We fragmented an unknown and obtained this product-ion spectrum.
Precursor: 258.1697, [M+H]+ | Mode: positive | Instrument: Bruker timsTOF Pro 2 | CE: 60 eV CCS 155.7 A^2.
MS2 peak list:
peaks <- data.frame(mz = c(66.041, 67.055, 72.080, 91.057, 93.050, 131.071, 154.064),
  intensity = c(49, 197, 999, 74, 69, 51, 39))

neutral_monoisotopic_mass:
257.1627
Precursor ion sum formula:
C13H24NO4+
Identify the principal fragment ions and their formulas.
72.080 C4H10N+, 67.055 C5H7+
Which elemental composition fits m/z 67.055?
C5H7+
Seeing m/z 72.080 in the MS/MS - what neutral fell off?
C9H14O4
Chemical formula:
C13H23NO4
Compute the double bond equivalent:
3
Predicted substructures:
ester, amide
Please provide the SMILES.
CCOC(=O)C(C)(C)N(C)C(=O)C1CCOCC1
Record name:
ethyl 2-methyl-2-[N-methyl-1-(oxan-4-yl)formamido]propanoate
